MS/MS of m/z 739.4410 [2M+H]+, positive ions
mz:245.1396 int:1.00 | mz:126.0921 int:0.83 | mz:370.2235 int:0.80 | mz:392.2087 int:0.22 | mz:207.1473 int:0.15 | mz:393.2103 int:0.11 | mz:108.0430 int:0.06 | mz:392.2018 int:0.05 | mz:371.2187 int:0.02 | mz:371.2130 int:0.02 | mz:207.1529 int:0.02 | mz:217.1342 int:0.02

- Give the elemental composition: C20H27N5O2
- Main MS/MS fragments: 370.2235 C20H28N5O2+, 245.1396 C13H17N4O+, 207.1473 C12H19N2O+, 126.0921 C7H12NO+, 108.0430 C6H6NO+
- Annotated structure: C#CCCC1(CCNC(=O)c2ccc(C3CCCCN3C(C)=O)n2C)N=N1
- Instrument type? Bruker timsTOF Pro 2
- Energy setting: 20 eV
- Collision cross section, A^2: 271.7
